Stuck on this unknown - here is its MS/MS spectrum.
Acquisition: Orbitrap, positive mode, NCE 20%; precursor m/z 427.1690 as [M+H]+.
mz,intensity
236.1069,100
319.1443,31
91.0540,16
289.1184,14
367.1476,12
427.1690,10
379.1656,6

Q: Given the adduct [M+H]+, what is the neutral mass? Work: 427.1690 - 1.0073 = 426.1617 Da.
The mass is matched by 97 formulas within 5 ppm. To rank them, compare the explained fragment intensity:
C15H28ClFN6O3S +0.3 ppm, 100%
C14H28FN6O4PS +0.7 ppm, 100%
C23H26N2O4S +0.9 ppm, 100%
C13H24F2N8O4S +1.9 ppm, 100%
C21H20F2N6O2 +0.3 ppm, 96%
Fragment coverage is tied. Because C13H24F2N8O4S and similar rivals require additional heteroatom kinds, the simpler C23H26N2O4S is chosen (+0.9 ppm; RDBE 12).
Fragment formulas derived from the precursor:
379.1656 C22H23N2O4+, loss of methanethiol (CH4S)
367.1476 C21H23N2O2S+, loss of C2H4O2
319.1443 C20H19N2O2+, loss of C3H8O2S
289.1184 C15H17N2O4+, loss of C8H10S
236.1069 C16H14NO+, loss of C7H13NO3S
91.0540 C7H7+, loss of C16H20N2O4S; benzyl/tropylium
Substructures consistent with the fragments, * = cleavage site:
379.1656 *CCC(NC(=O)Cn1ccc2cc(OCc3ccccc3)ccc21)C(=O)OC
367.1476 *C(CCSC)NC(=O)Cn1ccc2cc(OCc3ccccc3)ccc21
319.1443 *CCC(*)NC(=O)Cn1ccc2cc(OCc3ccccc3)ccc21
236.1069 *Cn1ccc2cc(OCc3ccccc3)ccc21
Record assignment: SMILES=COC(=O)C(CCSC)NC(=O)Cn1ccc2cc(OCc3ccccc3)ccc21; formula=C23H26N2O4S
